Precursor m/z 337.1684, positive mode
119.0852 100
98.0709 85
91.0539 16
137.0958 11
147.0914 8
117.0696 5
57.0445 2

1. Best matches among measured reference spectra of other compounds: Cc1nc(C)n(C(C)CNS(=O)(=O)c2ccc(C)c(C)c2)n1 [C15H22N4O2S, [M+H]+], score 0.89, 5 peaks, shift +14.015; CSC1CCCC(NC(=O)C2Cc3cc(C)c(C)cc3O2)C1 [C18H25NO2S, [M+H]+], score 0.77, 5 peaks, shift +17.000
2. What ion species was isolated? [M+H]+
3. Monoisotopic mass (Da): 336.1620
4. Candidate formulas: C11H25ClN8S (-0.1 ppm), C18H25ClN2O2 (+2.0 ppm), C16H24N4O2S (-2.6 ppm), C10H23F3N4O5 (-2.8 ppm), C13H26Cl2N6 (+4.5 ppm); 21 CHNOPSFCl formulas within 5 ppm
5. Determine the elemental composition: C16H24N4O2S
6. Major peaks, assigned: 119.0852 C9H11+, 117.0696 C9H9+, 98.0709 C4H8N3+
7. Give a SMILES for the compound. Cc1cc(C)c(S(=O)(=O)NCC(C)n2nc(C)nc2C)c(C)c1
8. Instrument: Orbitrap ID-X
9. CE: NCE 60%
